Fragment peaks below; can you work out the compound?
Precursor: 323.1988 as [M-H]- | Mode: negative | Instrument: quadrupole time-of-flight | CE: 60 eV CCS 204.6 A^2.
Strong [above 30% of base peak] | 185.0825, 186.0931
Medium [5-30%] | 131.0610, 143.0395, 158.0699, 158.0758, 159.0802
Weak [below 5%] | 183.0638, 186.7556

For [M-H]- the neutral molecule weighs 323.1988 + 1.0073 = 324.2061.
Searched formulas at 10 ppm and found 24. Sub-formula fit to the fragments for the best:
C14H29FN2O5 +0.1 ppm, 56%
C18H24N6 -0.5 ppm, 61%
C17H28N2O4 +3.6 ppm, 62%
C15H30F2N2OS +4.3 ppm, 59%
Tie-break: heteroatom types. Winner C18H24N6 (-0.5 ppm, RDBE 10); runner-up C17H28N2O4 needs more element kinds.
Candidate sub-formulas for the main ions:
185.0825 C10H9N4-, loss of C8H14N2
159.0802 C9H9N3-, loss of C9H14N3
158.0699 C9H8N3-, loss of C9H15N3
Pieces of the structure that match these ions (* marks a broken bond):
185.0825 *Nc1cc(-c2n[nH]c(C)n2)ccc1C
Output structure Cc1nc(-c2ccc(C)c(NCc3cn(C(C)C)nc3C)c2)n[nH]1, formula C18H24N6.
